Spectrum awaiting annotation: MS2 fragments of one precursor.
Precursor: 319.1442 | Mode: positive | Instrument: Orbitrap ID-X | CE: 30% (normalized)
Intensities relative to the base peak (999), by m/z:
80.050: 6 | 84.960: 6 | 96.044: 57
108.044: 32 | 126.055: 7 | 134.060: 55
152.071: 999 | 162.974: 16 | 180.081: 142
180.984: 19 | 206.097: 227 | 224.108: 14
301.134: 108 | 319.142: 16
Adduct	[M+H]+
Formula	C20H18N2O2
Smiles	OC(COc1ccccn1)Cn1c2ccccc2c2ccccc21
